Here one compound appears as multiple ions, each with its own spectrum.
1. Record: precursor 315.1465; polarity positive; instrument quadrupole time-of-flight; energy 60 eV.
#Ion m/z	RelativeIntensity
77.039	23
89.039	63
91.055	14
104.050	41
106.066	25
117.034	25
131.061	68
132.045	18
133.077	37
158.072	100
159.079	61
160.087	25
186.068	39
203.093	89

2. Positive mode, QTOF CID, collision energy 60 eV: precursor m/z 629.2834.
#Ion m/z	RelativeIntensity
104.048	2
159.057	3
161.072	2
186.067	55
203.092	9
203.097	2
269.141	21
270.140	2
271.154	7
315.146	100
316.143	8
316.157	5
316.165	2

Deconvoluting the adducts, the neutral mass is 314.1392 from 315.1465 as [M+H]+, 314.1381 from 629.2834 as [2M+H]+.
Give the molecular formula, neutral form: C16H18N4O3. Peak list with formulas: from the [M+H]+ precursor, 203.093 C10H11N4O+; 186.068 C10H8N3O+; 158.072 C9H8N3+; 104.050 C7H6N+; 89.039 C7H5+. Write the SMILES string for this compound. Cc1cc(-n2cncn2)ccc1C(=O)NC1(C(=O)O)CCCC1.
